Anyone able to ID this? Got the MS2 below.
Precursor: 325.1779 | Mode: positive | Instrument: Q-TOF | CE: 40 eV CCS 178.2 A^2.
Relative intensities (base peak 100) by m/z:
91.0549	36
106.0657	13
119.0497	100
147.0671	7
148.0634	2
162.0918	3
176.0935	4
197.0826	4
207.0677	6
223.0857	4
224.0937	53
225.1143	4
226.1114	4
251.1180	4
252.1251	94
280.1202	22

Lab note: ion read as [M+H]+, so M = 325.1779 - 1.0073 = 324.1706 Da.
10 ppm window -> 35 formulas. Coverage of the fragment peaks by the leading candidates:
C14H21FN6O2 -1.2 ppm, 98%
C17H20N6O +2.4 ppm, 100%
C15H25N4O2P -2.7 ppm, 98%
C16H25ClN4O -3.3 ppm, 96%
C16H24N2O5 +6.5 ppm, 94%
Parsimony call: C17H20N6O (+2.4 ppm, RDBE 11) beats C14H21FN6O2, which covers the fragments equally but needs more heteroatom kinds.
Peak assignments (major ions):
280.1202 C15H14N5O+, loss of dimethylamine or ethylamine (C2H7N)
252.1251 C14H14N5+, loss of C3H7NO
224.0937 C12H10N5+, loss of C5H11NO
207.0677 C12H7N4+, loss of C5H14N2O
176.0935 C8H10N5+, loss of C9H11NO
147.0671 C7H7N4+, loss of C10H14N2O
119.0497 C8H7O+, loss of C9H14N6
106.0657 C7H8N+, loss of C10H13N5O
91.0549 C7H7+, loss of C10H14N6O; benzyl/tropylium
Record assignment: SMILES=CCn1cnc2c(NCc3cccc(C(=O)N(C)C)c3)ncnc21; formula=C17H20N6O
